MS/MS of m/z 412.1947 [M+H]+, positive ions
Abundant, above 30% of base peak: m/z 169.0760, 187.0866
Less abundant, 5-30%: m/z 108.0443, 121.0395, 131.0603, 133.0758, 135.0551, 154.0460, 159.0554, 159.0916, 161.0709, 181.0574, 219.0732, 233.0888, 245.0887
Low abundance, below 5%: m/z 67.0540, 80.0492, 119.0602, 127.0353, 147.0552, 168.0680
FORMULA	C22H23F2N5O
FRAGMENTS	233.0888 C13H11F2N2+, 187.0866 C11H11N2O+, 169.0760 C11H9N2+, 161.0709 C9H9N2O+, 159.0916 C10H11N2+, 135.0551 C7H7N2O+, 121.0395 C6H5N2O+, 108.0443 C6H6NO+
SMILES	c1(C(=O)N(C)C)cccnc1N1CCC(c2ncc(-c3ccc(F)c(F)c3)[nH]2)CC1
INSTRUMENT	Orbitrap ID-X
COLLISION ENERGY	NCE 60%
